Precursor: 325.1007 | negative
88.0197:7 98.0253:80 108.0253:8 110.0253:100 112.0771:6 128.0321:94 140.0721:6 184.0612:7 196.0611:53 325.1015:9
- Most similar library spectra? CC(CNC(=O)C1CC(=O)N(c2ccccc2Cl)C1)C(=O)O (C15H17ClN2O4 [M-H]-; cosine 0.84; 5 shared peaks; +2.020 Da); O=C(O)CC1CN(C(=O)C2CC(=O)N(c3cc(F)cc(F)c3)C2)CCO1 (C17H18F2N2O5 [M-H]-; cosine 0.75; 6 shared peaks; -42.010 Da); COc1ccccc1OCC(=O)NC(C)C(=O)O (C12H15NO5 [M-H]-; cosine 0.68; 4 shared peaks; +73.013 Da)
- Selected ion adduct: [M-H]-
- What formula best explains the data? C15H16F2N2O4
- Write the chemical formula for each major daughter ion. 196.0611 C9H10NO4-; 128.0321 C6H4F2N-; 110.0253 C5H4NO2-; 108.0253 C6H3FN-; 98.0253 C4H4NO2-
- Enter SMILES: C1(C(=O)NCCCC(=O)O)CC(=O)N(c2cc(F)cc(F)c2)C1
- What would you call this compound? 4-{[1-(3,5-difluorophenyl)-5-oxopyrrolidin-3-yl]formamido}butanoic acid
- Instrument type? Bruker timsTOF Pro 2
- Which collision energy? stepped 20/40/60 eV
- Collision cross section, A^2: 171.4
